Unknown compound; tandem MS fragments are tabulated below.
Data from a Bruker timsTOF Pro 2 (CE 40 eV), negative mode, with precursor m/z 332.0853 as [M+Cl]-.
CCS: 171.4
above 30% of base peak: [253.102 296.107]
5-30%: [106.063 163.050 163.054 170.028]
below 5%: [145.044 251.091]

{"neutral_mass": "297.1147", "fragments": "296.107 C13H18N3O3S-, 253.102 C12H17N2O2S-, 170.028 C7H8NO2S-", "formula": "C13H19N3O3S", "groups": "amide; secondary amine; sulfonamide; benzene ring; piperidine", "smiles": "Cc1ccc(S(=O)(=O)NC2CCCNC2)cc1C(N)=O", "name": "2-methyl-5-[(piperidin-3-yl)sulfamoyl]benzamide"}
